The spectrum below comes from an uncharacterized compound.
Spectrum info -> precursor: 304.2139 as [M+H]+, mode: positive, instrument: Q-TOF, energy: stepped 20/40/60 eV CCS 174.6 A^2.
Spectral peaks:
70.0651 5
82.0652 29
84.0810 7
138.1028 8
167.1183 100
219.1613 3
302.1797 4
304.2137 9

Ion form [M+H]+; neutral M computed as 304.2139 - 1.0073 = 303.2066.
With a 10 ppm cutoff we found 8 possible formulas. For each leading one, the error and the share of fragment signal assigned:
C13H26FN5O2 -1.4 ppm, 98%
C16H25N5O +2.4 ppm, 98%
C14H30N3O2P -3.1 ppm, 98%
C13H29N5OS -8.8 ppm, 96%
Rather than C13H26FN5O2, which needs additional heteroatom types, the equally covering C16H25N5O is selected (+2.4 ppm, RDBE 7).
The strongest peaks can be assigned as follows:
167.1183 C9H15N2O+, loss of C7H11N3
138.1028 C7H12N3+, loss of C9H14N2O
84.0810 C5H10N+, loss of C11H16N4O
82.0652 C5H8N+, loss of C11H18N4O
70.0651 C4H8N+, loss of C12H18N4O; pyrrolinium (proline/pyrrolidine immonium)
Matched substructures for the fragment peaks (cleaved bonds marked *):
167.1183 *C1CCCN1CC(=O)NC1CC1
138.1028 *c1nnc2n1CCCCC2
84.0810 *CN1CCCC1*
82.0652 *CN1CCCC1*
Answer: C16H25N5O, N1(CC(=O)NC2CC2)CCCC1c1nnc2n1CCCCC2
